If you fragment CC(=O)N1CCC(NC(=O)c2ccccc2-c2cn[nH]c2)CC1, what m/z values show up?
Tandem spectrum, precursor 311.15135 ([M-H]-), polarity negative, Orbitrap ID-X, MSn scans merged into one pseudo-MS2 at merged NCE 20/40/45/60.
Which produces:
low [0-5%] at m/z 115.04277 159.05586 284.14009 141.04574 40.01910.
mid [5-30%] at m/z 143.06128 169.04051 242.12970 269.14063.
high [30-100%] at m/z 116.05044 311.15123.
